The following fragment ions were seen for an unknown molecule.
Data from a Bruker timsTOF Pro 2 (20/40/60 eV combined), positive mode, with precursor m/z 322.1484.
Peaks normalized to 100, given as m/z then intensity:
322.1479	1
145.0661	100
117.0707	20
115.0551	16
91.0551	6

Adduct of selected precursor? [M+H]+. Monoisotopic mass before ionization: 321.1399. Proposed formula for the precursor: C17H24NO3S+. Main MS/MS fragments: 145.0661 C10H9O+, 117.0707 C9H9+, 115.0551 C9H7+, 91.0551 C7H7+. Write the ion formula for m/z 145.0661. C10H9O+. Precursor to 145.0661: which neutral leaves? C7H15NO2S. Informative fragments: 91.0551 = benzyl/tropylium. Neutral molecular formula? C17H23NO3S. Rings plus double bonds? 7. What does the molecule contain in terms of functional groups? amide, benzene ring. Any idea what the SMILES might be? CC(CS(C)(=O)=O)N(C(=O)c1ccc2c(c1)CCC2)C1CC1.
